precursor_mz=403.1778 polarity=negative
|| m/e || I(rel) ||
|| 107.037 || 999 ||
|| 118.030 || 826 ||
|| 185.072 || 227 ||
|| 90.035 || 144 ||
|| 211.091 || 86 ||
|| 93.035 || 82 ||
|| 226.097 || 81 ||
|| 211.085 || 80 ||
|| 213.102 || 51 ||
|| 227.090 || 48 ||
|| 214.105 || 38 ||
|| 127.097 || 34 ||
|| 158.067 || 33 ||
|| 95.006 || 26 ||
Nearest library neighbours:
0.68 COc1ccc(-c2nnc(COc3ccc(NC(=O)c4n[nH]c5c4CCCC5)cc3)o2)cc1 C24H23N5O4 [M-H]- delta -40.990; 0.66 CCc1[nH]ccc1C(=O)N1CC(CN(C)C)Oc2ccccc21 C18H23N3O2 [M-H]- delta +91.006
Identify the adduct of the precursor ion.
[M-H]-
What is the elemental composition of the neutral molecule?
C23H24N4O3
What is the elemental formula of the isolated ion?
C23H23N4O3-
Major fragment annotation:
226.097 C13H12N3O-, 213.102 C13H13N2O-, 185.072 C11H9N2O-, 118.030 C7H4NO-, 93.035 C6H5O-, 90.035 C6H4N-
Structural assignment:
O=C(Nc1cccc(C(=O)N2CCCCC2c2nc3ccccc3o2)c1)NC1CC1
Instrument:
Bruker timsTOF Pro 2
Which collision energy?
60 eV
CCS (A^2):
204.3
